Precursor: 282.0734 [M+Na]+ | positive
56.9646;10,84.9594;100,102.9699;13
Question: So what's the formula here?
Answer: C14H13NO4
Question: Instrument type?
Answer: Orbitrap ID-X
Question: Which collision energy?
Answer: NCE 60%
